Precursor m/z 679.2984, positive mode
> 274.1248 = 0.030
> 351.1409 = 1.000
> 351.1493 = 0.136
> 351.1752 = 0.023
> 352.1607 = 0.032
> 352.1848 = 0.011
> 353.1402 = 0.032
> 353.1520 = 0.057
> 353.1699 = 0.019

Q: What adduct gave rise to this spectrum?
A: [2M+Na]+
Q: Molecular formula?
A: C17H20N4O3
Q: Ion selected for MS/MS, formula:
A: C34H40N8NaO6+
Q: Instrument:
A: Bruker timsTOF Pro 2
Q: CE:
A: 60 eV
Q: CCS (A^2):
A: 263.1
